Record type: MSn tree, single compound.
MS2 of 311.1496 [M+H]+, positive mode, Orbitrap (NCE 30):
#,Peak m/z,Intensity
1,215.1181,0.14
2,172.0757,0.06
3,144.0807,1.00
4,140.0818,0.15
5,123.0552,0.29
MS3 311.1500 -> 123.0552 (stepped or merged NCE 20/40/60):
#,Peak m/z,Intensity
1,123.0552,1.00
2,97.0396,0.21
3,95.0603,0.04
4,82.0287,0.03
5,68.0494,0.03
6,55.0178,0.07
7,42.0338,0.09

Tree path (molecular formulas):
C17H19N4O2+ -(C11H12N2O)-> C6H7N2O+
{"formula": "C17H18N4O2", "smiles": "Cn1cc(CC(=O)NCCn2ncccc2=O)c2ccccc21"}
